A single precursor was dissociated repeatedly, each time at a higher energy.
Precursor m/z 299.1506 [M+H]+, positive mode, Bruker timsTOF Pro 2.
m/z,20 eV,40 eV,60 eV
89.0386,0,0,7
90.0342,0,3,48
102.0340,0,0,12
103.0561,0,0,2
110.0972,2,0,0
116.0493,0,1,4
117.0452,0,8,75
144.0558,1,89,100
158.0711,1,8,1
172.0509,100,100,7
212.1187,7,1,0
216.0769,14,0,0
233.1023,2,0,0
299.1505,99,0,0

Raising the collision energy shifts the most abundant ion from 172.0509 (C9H6N3O+) to 144.0558 (C8H6N3+).
{"fragments": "216.0769 C11H10N3O2+, 172.0509 C9H6N3O+, 144.0558 C8H6N3+, 102.0340 C7H4N+, 90.0342 C6H4N+", "formula": "C16H18N4O2", "smiles": "C1CC2(C1)CN(C(=O)c1cccc(-c3ncn[nH]3)c1)CCO2"}
